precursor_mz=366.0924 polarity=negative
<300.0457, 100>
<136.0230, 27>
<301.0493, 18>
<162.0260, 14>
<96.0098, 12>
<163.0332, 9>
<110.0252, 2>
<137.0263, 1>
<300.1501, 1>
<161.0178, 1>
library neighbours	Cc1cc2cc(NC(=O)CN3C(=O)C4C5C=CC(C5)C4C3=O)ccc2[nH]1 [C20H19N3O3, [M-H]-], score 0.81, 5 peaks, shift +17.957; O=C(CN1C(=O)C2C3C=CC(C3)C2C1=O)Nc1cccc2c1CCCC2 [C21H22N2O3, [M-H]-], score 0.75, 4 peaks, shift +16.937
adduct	[M-H]-
neutral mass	367.0991
candidate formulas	C13H23Cl2N5OS (-1.0 ppm), C19H17N3O3S (+1.7 ppm), C19H17F4NS (-5.7 ppm), C9H23Cl2N5O6 (-7.8 ppm); 118 CHNOPSFCl formulas within 10 ppm
formula	C19H17N3O3S
precursor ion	C19H16N3O3S-
smiles	N#Cc1c(NC(=O)CN2C(=O)C3C4C=CC(C4)C3C2=O)sc2c1CCC2
instrument	Bruker timsTOF Pro 2
collision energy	40 eV
ccs	188.6
